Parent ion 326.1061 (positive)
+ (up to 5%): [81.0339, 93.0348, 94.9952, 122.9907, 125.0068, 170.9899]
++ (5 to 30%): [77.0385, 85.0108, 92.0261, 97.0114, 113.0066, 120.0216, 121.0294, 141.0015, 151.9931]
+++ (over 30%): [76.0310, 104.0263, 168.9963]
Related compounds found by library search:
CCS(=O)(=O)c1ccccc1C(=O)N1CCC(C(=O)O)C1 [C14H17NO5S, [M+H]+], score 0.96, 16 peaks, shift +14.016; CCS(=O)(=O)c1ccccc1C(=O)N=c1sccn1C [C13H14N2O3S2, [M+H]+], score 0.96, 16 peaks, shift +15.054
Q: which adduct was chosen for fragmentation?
[M+H]+
Which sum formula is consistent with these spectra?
C15H19NO5S
Identify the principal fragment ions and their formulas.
168.9963 C7H5O3S+; 104.0263 C7H4O+; 76.0310 C6H4+
Seeing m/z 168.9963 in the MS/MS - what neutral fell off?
C8H15NO2
Annotated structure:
CCCS(=O)(=O)c1ccccc1C(=O)N1CCC(C(=O)O)C1
Give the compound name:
1-[2-(propane-1-sulfonyl)benzoyl]pyrrolidine-3-carboxylic acid
Which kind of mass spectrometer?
Bruker timsTOF Pro 2
Collision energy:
60 eV
Collision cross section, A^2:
168.6
